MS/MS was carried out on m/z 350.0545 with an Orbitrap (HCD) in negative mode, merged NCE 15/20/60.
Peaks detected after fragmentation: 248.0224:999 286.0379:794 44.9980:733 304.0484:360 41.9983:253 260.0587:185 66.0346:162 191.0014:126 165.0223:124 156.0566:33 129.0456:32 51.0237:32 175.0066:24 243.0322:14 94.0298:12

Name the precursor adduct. [M+HCOO]-. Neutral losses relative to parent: CH2O2 (formic acid from the adduct) to 304.0484. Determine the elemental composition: C14H12ClN3O3. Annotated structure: Cc1c(N2C(=O)C3C(O)CCN3C2=O)ccc(C#N)c1Cl.
